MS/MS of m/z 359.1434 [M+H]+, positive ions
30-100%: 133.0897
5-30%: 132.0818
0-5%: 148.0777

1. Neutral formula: C19H22N2O3S
2. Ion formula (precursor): C19H23N2O3S+
3. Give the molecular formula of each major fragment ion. 133.0897 C9H11N+, 132.0818 C9H10N+
4. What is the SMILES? CC(C)C(=O)Nc1ccc(S(=O)(=O)N2CCCc3ccccc32)cc1
5. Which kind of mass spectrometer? Bruker timsTOF Pro 2
6. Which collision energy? 20 eV
7. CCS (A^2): 266.2
